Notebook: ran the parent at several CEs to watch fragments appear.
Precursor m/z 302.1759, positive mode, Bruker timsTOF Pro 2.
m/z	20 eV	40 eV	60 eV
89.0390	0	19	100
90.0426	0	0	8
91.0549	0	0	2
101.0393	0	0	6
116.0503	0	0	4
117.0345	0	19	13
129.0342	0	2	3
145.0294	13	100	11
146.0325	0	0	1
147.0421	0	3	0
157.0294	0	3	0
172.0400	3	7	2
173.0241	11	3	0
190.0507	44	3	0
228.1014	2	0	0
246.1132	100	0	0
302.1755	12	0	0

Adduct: [M+H]+
Fragments: 246.1132 C14H16NO3+, 190.0507 C10H8NO3+, 173.0241 C10H5O3+, 145.0294 C9H5O2+, 117.0345 C8H5O+
Formula: C18H23NO3
Smiles: CCC(C)N(C(=O)c1cc2ccccc2c(=O)o1)C(C)CC
